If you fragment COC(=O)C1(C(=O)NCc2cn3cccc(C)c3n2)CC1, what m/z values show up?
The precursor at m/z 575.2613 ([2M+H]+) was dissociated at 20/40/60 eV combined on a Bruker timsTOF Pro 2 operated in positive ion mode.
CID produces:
pic 127.039 intensité 9
pic 145.077 intensité 100
pic 256.108 intensité 40
pic 288.134 intensité 45
pic 575.260 intensité 37
CCS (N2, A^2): 228.3
